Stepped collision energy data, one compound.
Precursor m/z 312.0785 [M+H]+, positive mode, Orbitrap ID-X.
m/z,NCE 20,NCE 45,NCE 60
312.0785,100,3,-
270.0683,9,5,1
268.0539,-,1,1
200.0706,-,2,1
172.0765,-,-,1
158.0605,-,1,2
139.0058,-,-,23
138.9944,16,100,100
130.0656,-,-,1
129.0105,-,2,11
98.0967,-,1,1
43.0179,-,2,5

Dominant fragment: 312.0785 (C18H15ClNO2+) at low energy, 138.9944 (C7H4ClO+) at high energy.
FRAGMENTS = 138.9944 C7H4ClO+
FORMULA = C18H14ClNO2
SMILES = CC(=O)c1c(C)c(C(=O)c2ccc(Cl)cc2)n2ccccc12
